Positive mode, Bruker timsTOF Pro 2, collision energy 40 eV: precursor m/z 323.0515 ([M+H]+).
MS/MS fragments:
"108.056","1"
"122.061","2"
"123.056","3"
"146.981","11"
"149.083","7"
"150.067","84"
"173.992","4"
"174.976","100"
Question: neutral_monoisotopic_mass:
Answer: 322.0433
Question: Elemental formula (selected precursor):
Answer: C14H10ClF2N4O+
Question: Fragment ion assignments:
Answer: 174.976 C7H2ClF2O+; 146.981 C6H2ClF2+
Question: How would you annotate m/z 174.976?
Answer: C7H2ClF2O+
Question: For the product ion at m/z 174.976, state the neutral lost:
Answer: C7H8N4
Question: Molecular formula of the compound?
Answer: C14H9ClF2N4O
Question: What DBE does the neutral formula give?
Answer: 11
Question: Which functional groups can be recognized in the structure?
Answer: benzene ring, pyridine, pyrazole, aryl fluoride, aryl chloride
Question: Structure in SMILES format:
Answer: Cn1[nH]cc2c(=NC(=O)c3cc(F)c(Cl)cc3F)ccnc1-2
